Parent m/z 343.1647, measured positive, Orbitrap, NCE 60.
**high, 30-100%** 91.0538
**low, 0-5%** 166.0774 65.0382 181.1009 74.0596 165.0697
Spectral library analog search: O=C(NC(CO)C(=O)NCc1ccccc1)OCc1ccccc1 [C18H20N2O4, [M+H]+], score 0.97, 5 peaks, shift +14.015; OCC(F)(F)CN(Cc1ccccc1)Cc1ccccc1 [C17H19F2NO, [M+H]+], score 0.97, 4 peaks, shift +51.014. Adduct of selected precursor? [M+H]+. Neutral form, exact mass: 342.1580. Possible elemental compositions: C9H20F2N8O4 (-0.4 ppm), C13H23N6O3P (+1.5 ppm), C19H22N2O4 (-1.6 ppm), C10H21F3N8S (+3.6 ppm), C18H25F2O2P (+4.1 ppm); 27 CHNOPSFCl formulas within 5 ppm. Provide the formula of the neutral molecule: C19H22N2O4. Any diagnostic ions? 91.0538 = benzyl/tropylium. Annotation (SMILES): COCC(NC(=O)OCc1ccccc1)C(=O)NCc1ccccc1.
